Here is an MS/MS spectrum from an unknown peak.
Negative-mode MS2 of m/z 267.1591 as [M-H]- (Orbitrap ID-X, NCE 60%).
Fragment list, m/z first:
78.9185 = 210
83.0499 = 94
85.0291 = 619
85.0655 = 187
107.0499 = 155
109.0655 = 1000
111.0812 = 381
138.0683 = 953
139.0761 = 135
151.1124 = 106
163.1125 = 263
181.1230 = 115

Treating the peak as [M-H]- leaves a neutral of 267.1591 + 1.0073 = 268.1664 Da.
Exam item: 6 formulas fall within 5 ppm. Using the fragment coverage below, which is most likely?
C9H25N4O3P -0.2 ppm, 64%
C8H21FN6O3 +1.7 ppm, 64%
C15H24O4 -4.0 ppm, 95%
Fragment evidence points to C15H24O4; deviation -4.0 ppm, 4 rings plus double bonds.
Can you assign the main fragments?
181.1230 C11H17O2-, loss of C4H6O2
163.1125 C11H15O-, loss of C4H8O3
139.0761 C8H11O2-, loss of C7H12O2
138.0683 C8H10O2-, loss of C7H13O2
111.0812 C7H11O-, loss of C8H12O3
109.0655 C7H9O-, loss of C8H14O3
107.0499 C7H7O-, loss of C8H16O3
85.0655 C5H9O-, loss of C10H14O3
85.0291 C4H5O2-, loss of C11H18O2
Bond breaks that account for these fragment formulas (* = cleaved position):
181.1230 *C1(C(=O)C(C)C)CCC(C)C(=O)C1
139.0761 *C(=O)C1(*)CCC(C)C(=O)C1
138.0683 *C(=O)C1(*)CCC(C)C(=O)C1
111.0812 *C1(*)CCC(C)C(=O)C1
Annotated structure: Acoric acid (C15H24O4), CC(C)C(=O)C1(C(C)CC(=O)O)CCC(C)C(=O)C1
Chemotaxonomic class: Prenol lipids / Monoterpenoids
Which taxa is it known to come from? Solanum lycopersicum
